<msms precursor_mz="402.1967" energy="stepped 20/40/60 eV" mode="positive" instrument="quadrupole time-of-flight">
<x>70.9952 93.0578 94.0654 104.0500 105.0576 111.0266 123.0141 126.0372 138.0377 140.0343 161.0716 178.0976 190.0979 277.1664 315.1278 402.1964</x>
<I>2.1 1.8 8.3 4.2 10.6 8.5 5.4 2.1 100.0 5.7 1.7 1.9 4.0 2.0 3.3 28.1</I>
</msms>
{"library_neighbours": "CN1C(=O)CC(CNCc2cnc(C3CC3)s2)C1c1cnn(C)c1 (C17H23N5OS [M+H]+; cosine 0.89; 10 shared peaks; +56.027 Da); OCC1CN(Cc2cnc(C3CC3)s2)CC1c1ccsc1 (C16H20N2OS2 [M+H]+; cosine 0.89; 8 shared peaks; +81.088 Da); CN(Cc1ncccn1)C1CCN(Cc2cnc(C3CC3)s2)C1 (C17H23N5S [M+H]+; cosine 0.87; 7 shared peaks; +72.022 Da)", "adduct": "[M+H]+", "formula": "C20H27N5O2S", "fragments": "138.0377 C7H8NS+, 123.0141 C6H5NS+, 105.0576 C7H7N+", "smiles": "O=C(c1cnn2c1CC(CNCc1cnc(C3CC3)s1)CC2)N1CCOCC1"}
